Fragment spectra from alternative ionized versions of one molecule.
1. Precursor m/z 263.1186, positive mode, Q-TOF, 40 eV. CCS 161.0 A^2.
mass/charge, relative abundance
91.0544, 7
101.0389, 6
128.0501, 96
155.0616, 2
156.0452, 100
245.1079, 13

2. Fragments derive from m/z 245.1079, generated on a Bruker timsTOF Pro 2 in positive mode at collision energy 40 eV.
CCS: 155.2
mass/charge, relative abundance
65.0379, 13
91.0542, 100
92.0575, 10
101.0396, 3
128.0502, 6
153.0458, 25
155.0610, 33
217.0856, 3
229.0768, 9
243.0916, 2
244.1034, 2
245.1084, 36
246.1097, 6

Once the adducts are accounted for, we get 262.1113 from 263.1186 as [M+H]+; 262.1112 from 245.1079 as [M+H-H2O]+.
Question: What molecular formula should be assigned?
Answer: C17H14N2O
Question: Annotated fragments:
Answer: from the [M+H]+ precursor, 245.1079 C17H13N2+; 156.0452 C10H6NO+; 128.0501 C9H6N+; 91.0544 C7H7+
Question: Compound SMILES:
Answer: Cc1ccc(NC(=O)c2cccc3cccnc23)cc1
